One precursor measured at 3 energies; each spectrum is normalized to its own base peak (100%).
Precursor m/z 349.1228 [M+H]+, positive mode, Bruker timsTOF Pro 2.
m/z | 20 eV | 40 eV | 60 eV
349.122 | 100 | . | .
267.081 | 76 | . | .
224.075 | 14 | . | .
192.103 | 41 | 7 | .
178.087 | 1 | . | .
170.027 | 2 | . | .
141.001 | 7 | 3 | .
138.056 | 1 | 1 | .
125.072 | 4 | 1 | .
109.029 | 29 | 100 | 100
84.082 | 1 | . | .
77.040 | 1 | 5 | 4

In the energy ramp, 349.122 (C17H21N2O4S+) starts as the base peak and 109.029 (C6H5O2+) ends as it.
formula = C17H20N2O4S
smiles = Cc1ccc(C(=O)N2CCCC(NS(=O)(=O)c3ccccc3)C2)o1
